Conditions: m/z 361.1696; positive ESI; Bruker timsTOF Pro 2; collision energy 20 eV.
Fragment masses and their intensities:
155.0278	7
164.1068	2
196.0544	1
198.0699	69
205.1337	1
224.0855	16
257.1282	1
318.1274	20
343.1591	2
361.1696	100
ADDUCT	[M+H]+
FORMULA	C18H24N4O2S
NAME	4-[4-(2-ethoxyphenyl)piperazine-1-carbonyl]-N-ethyl-1,3-thiazol-2-amine
SMILES	CCNc1nc(C(=O)N2CCN(c3ccccc3OCC)CC2)cs1
